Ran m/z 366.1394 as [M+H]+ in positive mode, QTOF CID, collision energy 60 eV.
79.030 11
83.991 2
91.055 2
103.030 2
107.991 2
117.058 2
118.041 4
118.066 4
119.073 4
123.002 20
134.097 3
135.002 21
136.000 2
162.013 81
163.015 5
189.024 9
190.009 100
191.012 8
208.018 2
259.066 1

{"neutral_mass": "365.1310", "candidate_formulas": "C19H19N5OS (+3.0 ppm), C15H25Cl2F4N (+5.8 ppm), C15H22ClF6N (-6.5 ppm), C19H22F2NO2P (-9.6 ppm); 86 CHNOPSFCl formulas within 10 ppm", "formula": "C19H19N5OS", "smiles": "Cc1ccccc1N1CCN(C(=O)c2csc(-c3cnccn3)n2)CC1"}
